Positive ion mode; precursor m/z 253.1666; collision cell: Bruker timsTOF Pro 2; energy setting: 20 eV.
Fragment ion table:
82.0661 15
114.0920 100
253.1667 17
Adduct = [M+H]+
Formula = C12H20N4O2
Fragments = 114.0920 C6H12NO+, 82.0661 C5H8N+
Smiles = CCn1cc(NC(=O)C2CC(OC)CN2C)cn1
